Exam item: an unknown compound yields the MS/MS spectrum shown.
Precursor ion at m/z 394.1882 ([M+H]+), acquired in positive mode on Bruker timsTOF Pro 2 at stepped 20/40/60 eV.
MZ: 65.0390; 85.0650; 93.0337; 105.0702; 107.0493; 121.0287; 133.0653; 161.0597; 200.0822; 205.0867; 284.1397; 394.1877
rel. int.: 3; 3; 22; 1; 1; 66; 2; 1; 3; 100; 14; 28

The [M+H]+ assignment implies a neutral mass of 394.1882 - 1.0073 = 393.1809 Da.
Candidates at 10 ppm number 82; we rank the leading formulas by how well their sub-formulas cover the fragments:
C18H24FN5O4 -0.8 ppm, 100%
C19H28N3O4P -2.1 ppm, 100%
C21H23N5O3 +2.1 ppm, 100%
Result: C21H23N5O3 (+2.1 ppm, RDBE 13). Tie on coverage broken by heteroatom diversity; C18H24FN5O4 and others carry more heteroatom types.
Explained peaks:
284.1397 C16H18N3O2+, loss of C5H6N2O
205.0867 C12H13O3+, loss of C9H11N5
200.0822 C11H10N3O+, loss of C10H14N2O2
121.0287 C7H5O2+, loss of C14H19N5O
93.0337 C6H5O+, loss of C15H19N5O2
Product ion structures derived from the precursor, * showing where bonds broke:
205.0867 *C(=O)c1cccc(OCC2CCCO2)c1
200.0822 *c1cccc(C(=O)Nc2cc(C)nn2*)c1
121.0287 *Oc1cccc(C(*)=O)c1
93.0337 *Oc1cccc(*)c1
Correct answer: Cc1ccc(-n2nc(C)cc2NC(=O)c2cccc(OCC3CCCO3)c2)nn1 with formula C21H23N5O3
